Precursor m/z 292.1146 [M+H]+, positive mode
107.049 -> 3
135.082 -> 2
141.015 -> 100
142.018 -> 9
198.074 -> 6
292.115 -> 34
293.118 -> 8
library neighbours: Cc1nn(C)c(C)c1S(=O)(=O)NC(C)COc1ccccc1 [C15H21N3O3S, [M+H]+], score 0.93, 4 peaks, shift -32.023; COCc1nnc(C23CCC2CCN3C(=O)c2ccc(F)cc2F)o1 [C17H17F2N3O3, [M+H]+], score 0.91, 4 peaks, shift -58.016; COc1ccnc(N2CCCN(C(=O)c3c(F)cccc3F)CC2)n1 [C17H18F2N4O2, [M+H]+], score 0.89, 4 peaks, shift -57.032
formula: C16H15F2NO2
fragments: 198.074 C10H10F2NO+, 141.015 C7H3F2O+
diagnostic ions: 107.049 = hydroxybenzyl
smiles: O=C(NCCCc1ccc(O)cc1)c1ccc(F)cc1F
instrument: Bruker timsTOF Pro 2
collision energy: 20 eV
ccs: 158.0
